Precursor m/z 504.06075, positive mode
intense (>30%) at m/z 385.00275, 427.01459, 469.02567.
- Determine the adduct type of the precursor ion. [M+NH4]+
- Candidate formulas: C17H9ClFN10O3P (0.0 ppm), C15H12ClFN8O6S (-0.8 ppm), C24H16Cl2O7 (-0.8 ppm), C18H11ClN8O5S (+1.6 ppm), C12H18ClF6O9P (-2.5 ppm); 274 CHNOPSFCl formulas within 5 ppm
- Top-ranked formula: C24H16Cl2O7
- Key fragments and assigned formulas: 469.02567 C24H15Cl2O6+, 427.01459 C22H13Cl2O5+, 385.00275 C20H11Cl2O4+
- Rings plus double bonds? 16
- In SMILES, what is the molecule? CC(=O)Oc1cc2c(cc1Cl)C(c1ccccc1C(=O)O)c1cc(Cl)c(OC(C)=O)cc1O2
- MS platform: Orbitrap ID-X
- CE: NCE 20%
